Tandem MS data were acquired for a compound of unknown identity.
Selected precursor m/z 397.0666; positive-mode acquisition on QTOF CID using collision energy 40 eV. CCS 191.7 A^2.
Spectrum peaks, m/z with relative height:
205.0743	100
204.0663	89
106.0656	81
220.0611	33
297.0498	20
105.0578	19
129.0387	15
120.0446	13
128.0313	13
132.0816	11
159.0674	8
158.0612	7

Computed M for [M+H]+: 397.0666 - 1.0073 = 396.0593
Taking C17H14F2N2O5S from the 234 candidates at 10 ppm (+0.4 ppm error, RDBE 11).
Product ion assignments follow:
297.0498 C13H11F2N2O2S+, loss of C4H4O3
128.0313 C6H4F2N+, loss of C11H11NO5S
120.0446 C7H6NO+, loss of C10H9F2NO4S
106.0656 C7H8N+, loss of C10H7F2NO5S
105.0578 C7H7N+, loss of C10H8F2NO5S
Bond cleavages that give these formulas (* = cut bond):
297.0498 *CN(*)c1ccc(S(=O)(=O)Nc2c(F)cccc2F)cc1
128.0313 *Nc1c(F)cccc1F
Verdict: 1-{4-[(2,6-difluorophenyl)sulfamoyl]phenyl}-5-oxopyrrolidine-3-carboxylic acid, formula C17H14F2N2O5S, SMILES O=C(O)C1CC(=O)N(c2ccc(S(=O)(=O)Nc3c(F)cccc3F)cc2)C1.
Stereochemistry: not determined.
